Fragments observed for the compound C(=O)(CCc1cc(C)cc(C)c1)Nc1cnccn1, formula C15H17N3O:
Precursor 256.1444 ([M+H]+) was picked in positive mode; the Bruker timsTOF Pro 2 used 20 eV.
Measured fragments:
96.056 100 C4H6N3+
119.086 15 C9H11+
133.102 14 C10H13+
161.096 5 C11H13O+
238.135 15 C15H16N3+
256.145 40 C15H18N3O+
